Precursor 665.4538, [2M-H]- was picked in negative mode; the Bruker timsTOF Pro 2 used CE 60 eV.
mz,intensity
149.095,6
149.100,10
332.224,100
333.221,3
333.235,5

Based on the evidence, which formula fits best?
C20H31NO3
Fragment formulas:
332.224 C20H30NO3-
What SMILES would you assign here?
Cc1cc(OCCN2CCCC(CC(=O)O)CC2)ccc1C(C)C
